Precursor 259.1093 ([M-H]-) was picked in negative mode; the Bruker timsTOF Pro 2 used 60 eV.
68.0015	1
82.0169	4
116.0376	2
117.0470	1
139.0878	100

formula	C14H16N2O3
precursor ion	C14H15N2O3-
smiles	CC(C)(C)Cc1nc(-c2ccc(C(=O)O)cc2)no1
